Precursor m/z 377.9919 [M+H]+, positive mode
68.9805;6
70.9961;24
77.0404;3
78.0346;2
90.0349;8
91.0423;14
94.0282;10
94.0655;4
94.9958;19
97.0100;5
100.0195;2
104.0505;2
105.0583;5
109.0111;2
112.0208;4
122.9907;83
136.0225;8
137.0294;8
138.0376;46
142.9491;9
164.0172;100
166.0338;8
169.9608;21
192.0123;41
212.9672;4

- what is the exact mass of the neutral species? 376.9834
- Identify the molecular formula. C15H12BrN3O2S
- Top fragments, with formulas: 169.9608 C6H5BrN+, 164.0172 C8H6NOS+, 138.0376 C7H8NS+, 136.0225 C7H6NS+, 91.0423 C6H5N+
- What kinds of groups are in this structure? amide, pyridine, furan, thiazole, aryl bromide
- Best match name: N-(3-bromo-5-methylpyridin-2-yl)-2-(furan-2-yl)-5-methyl-1,3-thiazole-4-carboxamide
- Give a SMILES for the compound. Cc1cnc(NC(=O)c2nc(-c3ccco3)sc2C)c(Br)c1
- Which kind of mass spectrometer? Bruker timsTOF Pro 2
- Which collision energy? 60 eV
